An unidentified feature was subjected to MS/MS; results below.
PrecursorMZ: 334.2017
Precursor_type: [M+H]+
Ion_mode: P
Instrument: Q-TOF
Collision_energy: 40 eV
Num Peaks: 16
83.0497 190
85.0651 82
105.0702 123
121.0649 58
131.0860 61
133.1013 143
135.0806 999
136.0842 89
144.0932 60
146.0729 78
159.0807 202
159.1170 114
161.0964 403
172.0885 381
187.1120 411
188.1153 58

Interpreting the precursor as [M+H]+ gives M = 334.2017 - 1.0073, i.e. 333.1944 Da.
Elemental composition C19H27NO4 (+1.2 ppm, RDBE 7), picked from 21 formulas within 10 ppm.
With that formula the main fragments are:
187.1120 C13H15O+, loss of C6H13NO3
172.0885 C12H12O+, loss of C7H16NO3
161.0964 C11H13O+, loss of C8H15NO3
159.0807 C11H11O+, loss of C8H17NO3
135.0806 C9H11O+, loss of C10H17NO3
Substructure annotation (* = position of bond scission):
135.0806 *COc1cc(C)ccc1C*
All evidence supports C19H27NO4 with the connectivity Cc1ccc(CNC(=O)C2CCOCC2)c(OCC2CCOC2)c1.
